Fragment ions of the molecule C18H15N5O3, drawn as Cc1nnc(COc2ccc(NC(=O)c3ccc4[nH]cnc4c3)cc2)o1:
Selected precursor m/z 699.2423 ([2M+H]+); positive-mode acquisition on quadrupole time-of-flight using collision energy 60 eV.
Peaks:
99.056 3 C4H7N2O+
145.040 100 C8H5N2O+
253.086 23
254.093 3 C14H12N3O2+
Collision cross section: 255.6
